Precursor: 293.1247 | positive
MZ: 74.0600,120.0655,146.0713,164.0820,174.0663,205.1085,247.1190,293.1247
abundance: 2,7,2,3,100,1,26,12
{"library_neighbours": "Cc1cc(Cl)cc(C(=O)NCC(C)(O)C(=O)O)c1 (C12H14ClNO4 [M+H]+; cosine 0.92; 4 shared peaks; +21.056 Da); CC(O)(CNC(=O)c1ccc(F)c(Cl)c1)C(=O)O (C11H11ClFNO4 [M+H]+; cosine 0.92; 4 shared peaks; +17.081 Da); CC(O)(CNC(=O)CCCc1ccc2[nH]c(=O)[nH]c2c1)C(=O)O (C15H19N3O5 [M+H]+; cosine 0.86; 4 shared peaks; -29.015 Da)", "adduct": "[M+H]+", "candidate_formulas": "C13H16N4O4 (+0.9 ppm), C10H20ClF3N2O2 (+3.0 ppm), C14H12N8 (-3.7 ppm), C15H23Cl2F (+4.6 ppm); 13 CHNOPSFCl formulas within 5 ppm", "formula": "C13H16N4O4", "smiles": "OC(=O)C(C)(O)CNC(=O)c1cnc2cc(C)nn2c1C", "instrument": "Orbitrap ID-X", "collision_energy": "NCE 30%"}
